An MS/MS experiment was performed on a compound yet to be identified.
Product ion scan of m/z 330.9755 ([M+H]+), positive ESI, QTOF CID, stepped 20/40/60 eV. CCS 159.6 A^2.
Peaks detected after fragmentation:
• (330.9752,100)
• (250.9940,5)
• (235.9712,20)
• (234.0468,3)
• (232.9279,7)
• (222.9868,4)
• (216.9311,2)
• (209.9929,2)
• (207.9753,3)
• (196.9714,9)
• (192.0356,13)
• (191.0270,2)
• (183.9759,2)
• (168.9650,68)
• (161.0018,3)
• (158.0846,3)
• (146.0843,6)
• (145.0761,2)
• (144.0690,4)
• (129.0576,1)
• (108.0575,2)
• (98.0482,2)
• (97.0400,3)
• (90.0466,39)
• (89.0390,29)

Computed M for [M+H]+: 330.9755 - 1.0073 = 329.9682
The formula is C11H11BrN2O3S (+2.6 ppm, RDBE 7).
Peak-by-peak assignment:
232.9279 C7H6BrO2S+, loss of C4H6N2O
192.0356 C9H8N2OS+, loss of C2H4BrO2
168.9650 C7H6Br+, loss of C4H6N2O3S
161.0018 C4H5N2O3S+, loss of C7H7Br
90.0466 C7H6+, loss of C4H6BrN2O3S
89.0390 C7H5+, loss of C4H7BrN2O3S
Fragment-to-structure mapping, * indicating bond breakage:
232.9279 *S(=O)(=O)c1cc(C)ccc1Br
168.9650 *c1cc(C)ccc1Br
161.0018 *S(=O)(=O)Nc1cc(C)on1
90.0466 *c1ccc(C)cc1*
Conclusion: 2-bromo-5-methyl-N-(5-methyl-1,2-oxazol-3-yl)benzene-1-sulfonamide, C11H11BrN2O3S, Cc1ccc(Br)c(S(=O)(=O)Nc2cc(C)on2)c1.
